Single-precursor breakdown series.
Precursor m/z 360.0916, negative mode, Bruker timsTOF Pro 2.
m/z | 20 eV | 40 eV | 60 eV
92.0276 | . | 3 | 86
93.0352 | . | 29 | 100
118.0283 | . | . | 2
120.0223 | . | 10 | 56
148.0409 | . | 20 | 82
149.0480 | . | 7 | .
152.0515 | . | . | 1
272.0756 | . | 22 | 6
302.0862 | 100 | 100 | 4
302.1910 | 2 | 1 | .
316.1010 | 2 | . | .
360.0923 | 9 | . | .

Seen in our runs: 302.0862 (C16H16NO3S-) tops the low-energy scan, 93.0352 (C6H5O-) tops the high-energy scan.
1. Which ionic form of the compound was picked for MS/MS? [M-H]-
2. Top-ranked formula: C18H19NO5S
3. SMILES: O=C(O)COc1ccc(C(=O)NCC2(C)OCCc3sccc32)cc1
